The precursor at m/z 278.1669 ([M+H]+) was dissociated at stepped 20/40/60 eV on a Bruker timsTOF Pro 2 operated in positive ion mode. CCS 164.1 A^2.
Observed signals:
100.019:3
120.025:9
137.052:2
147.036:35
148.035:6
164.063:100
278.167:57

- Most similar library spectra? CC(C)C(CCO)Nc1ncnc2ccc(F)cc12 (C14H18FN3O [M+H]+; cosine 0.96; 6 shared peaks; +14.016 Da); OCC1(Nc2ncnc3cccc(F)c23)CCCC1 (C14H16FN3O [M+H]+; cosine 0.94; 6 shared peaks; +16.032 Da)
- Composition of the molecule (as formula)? C15H20FN3O
- Elucidated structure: c1(F)ccc2ncnc(NC(CC)CC(C)CO)c2c1
